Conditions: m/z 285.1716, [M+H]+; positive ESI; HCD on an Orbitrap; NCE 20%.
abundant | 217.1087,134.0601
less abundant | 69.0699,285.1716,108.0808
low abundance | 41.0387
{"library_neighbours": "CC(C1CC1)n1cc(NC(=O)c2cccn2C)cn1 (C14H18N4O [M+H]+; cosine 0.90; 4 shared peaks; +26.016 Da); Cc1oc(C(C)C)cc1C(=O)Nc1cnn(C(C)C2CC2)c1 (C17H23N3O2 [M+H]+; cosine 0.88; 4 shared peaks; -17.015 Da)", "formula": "C16H20N4O", "groups": "amide; pyrazole", "smiles": "CC(C1CC1)n1cc(NC(=O)c2cc[nH]c2C2CC2)cn1"}
